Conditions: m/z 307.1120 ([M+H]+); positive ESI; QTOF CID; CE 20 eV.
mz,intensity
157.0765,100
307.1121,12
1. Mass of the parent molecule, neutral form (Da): 306.1038
2. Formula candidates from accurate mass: C12H19FN2O4S (-0.8 ppm), C15H18N2O3S (+3.0 ppm), C9H21Cl2FN4O2 (+7.1 ppm), C10H22ClF2N2O2P (-9.2 ppm); 53 CHNOPSFCl formulas within 10 ppm
3. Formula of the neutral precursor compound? C15H18N2O3S
4. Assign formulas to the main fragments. 157.0765 C10H9N2+
5. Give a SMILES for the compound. c1(CS(=O)(=O)CC2CCCO2)ccn(-c2ccccc2)n1
6. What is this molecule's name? 3-{[(oxolan-2-yl)methanesulfonyl]methyl}-1-phenyl-1H-pyrazole
